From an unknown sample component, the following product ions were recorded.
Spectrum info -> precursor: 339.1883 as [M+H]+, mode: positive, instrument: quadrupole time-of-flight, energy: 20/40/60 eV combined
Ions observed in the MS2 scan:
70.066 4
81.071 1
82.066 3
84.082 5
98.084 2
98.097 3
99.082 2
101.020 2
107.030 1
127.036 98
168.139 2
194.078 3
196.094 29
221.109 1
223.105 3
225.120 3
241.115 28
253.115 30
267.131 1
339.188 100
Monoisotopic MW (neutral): 338.1806
Which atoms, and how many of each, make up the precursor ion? C18H25F2N2O2+
Fragment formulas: 253.115 C13H15F2N2O+, 241.115 C12H15F2N2O+, 196.094 C11H12F2N+, 194.078 C11H10F2N+, 127.036 C7H5F2+, 98.097 C6H12N+, 84.082 C5H10N+, 70.066 C4H8N+
m/z 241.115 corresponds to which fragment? C12H15F2N2O+
Which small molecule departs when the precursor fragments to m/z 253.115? C5H10O
Hallmark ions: 84.082 = tetrahydropyridinium (piperidine type)
From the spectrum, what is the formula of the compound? C18H24F2N2O2
Hydrogen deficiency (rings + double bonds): 7
Groups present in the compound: lactam; secondary amine; benzene ring; aryl fluoride
Molecular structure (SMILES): CC(NC1CCCN(Cc2ccc(F)cc2F)C1=O)C1CCOC1
